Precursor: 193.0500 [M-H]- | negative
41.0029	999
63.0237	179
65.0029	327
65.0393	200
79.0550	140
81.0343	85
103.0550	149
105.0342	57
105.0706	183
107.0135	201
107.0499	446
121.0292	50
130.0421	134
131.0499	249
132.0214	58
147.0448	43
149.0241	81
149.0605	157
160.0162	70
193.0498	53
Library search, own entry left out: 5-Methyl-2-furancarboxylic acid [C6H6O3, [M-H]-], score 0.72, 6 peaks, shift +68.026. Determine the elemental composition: C10H10O4. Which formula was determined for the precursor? C10H9O4-. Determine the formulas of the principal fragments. 131.0499 C9H7O-; 107.0499 C7H7O-; 107.0135 C6H3O2-; 105.0706 C8H9-; 65.0393 C5H5-; 65.0029 C4HO-; 63.0237 C5H3-; 41.0029 C2HO-. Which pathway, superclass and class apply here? Shikimates and Phenylpropanoids / Coumarins / Isocoumarins. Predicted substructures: lactone; phenol; benzene ring. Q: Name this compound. 6-Hydroxymellein. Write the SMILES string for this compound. CC1Cc2cc(O)cc(O)c2C(=O)O1. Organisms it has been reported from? Lachnum papyraceum, Aspergillus terreus. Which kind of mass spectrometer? Orbitrap ID-X. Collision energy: 60% (normalized).
